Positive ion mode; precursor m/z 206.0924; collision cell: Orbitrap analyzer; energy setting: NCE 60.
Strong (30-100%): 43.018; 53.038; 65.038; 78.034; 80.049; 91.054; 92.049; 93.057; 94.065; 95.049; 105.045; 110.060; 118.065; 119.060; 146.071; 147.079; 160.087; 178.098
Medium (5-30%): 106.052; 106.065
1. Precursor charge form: [M+H]+
2. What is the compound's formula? C10H11N3O2
3. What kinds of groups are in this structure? carboxylic acid; pyridine; pyrazole
4. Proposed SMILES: Cc1cc(C(=O)O)c2c(C)nn(C)c2n1
